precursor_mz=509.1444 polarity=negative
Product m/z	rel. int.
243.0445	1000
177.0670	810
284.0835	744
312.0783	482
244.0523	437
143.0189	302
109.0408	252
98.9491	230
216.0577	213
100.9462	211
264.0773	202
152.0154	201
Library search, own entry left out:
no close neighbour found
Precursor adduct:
[M-H]-
Molecular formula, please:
C26H21F3N4O4
Give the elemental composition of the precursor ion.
C26H20F3N4O4-
Resolved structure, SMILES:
O=C(Nc1cc(Oc2cc(F)c(NC(=O)C3(C(=O)Nc4ccc(F)cc4)CC3)cc2F)ccn1)C1CC1
What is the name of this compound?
Altiratinib
Which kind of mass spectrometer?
Orbitrap ID-X
Which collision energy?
60% (normalized)
